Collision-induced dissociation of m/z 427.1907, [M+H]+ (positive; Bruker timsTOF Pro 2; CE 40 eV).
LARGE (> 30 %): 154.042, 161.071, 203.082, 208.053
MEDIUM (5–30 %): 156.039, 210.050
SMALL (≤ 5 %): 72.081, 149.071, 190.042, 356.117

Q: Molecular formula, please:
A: C23H27ClN4O2
Q: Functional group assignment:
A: amide, tertiary amine, benzene ring, pyrrolidine, imidazole, aryl chloride
Q: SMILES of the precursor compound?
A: Cn1c(=O)n(CCC(=O)NCC(c2ccccc2Cl)N2CCCC2)c2ccccc21
